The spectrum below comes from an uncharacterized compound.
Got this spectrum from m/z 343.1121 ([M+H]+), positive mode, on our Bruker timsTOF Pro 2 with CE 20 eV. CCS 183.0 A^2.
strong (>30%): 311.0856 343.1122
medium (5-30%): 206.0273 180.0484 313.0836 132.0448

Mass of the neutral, [M+H]+ basis: 343.1121 - 1.0073 = 342.1048 Da
Mass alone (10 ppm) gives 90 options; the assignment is C18H18N2O3S, error +3.0 ppm, RDBE 11.
Going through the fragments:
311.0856 C17H15N2O2S+, loss of methanol (CH4O)
206.0273 C10H8NO2S+, loss of C8H11NO
180.0484 C9H10NOS+, loss of C9H9NO2
132.0448 C8H6NO+, loss of C10H13NO2S
Structural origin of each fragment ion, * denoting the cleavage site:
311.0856 *Cc1ccccc1NC(=O)c1sc(-c2ccc(C)o2)nc1C
206.0273 *C(=O)c1sc(-c2ccc(C)o2)nc1C
180.0484 *c1sc(-c2ccc(C)o2)nc1C
132.0448 *Cc1ccccc1NC(*)=O
Identified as n1c(-c2ccc(C)o2)sc(C(=O)Nc2ccccc2COC)c1C (molecular formula C18H18N2O3S).
